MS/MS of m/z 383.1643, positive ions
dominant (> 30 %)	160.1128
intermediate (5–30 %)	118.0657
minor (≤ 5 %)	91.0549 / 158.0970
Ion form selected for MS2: [M+H]+. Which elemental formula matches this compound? C21H23ClN4O. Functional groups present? tertiary amine, aniline nitrogen, benzene ring, pyrrolidine, aryl chloride. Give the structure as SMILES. CN(Cc1nnc(-c2ccccc2Cl)o1)Cc1ccccc1N1CCCC1. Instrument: Bruker timsTOF Pro 2. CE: 20/40/60 eV combined. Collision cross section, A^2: 190.8.
